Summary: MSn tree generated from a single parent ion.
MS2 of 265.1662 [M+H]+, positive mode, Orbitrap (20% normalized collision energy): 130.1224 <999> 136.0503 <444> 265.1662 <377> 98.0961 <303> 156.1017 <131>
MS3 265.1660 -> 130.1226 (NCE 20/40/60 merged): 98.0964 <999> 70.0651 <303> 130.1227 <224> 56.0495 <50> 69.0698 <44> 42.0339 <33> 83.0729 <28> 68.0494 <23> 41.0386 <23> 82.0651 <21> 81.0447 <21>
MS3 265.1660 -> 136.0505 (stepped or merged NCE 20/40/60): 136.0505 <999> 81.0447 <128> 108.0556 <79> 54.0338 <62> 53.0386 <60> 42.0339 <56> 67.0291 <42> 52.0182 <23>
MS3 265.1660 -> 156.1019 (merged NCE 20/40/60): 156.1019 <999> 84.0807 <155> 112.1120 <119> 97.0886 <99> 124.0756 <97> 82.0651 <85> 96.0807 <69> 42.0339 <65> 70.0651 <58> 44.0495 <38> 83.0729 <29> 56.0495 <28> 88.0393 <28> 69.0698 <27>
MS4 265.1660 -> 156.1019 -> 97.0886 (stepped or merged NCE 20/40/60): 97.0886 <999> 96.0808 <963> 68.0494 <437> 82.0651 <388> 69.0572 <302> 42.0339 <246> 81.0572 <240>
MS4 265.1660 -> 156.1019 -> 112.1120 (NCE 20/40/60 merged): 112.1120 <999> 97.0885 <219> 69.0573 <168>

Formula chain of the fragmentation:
C13H21N4O2+ -(C6H5N3O)-> C7H16NO+
C13H21N4O2+ -(C7H15NO)-> C6H6N3O+
C13H21N4O2+ -(C5H7N3)-> C8H14NO2+ -(C2H3O2)-> C6H11N+
C13H21N4O2+ -(C5H7N3)-> C8H14NO2+ -(CO2)-> C7H14N+
{"formula": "C13H20N4O2", "smiles": "c1cnnc(C)c1NC(=O)N1CCCC(C)(OC)C1"}
